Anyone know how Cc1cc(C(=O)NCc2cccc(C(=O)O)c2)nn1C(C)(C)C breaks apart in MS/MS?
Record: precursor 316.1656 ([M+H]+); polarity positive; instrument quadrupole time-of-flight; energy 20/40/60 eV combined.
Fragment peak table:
77.039 7 C6H5+
79.054 3 C6H7+
89.039 3 C7H5+
91.055 2 C7H7+
107.050 7 C7H7O+
109.040 34 C5H5N2O+
134.060 9 C8H8NO+
135.045 100 C8H7O2+
242.093 52 C13H12N3O2+
243.077 11 C13H11N2O3+
260.103 68 C13H14N3O3+
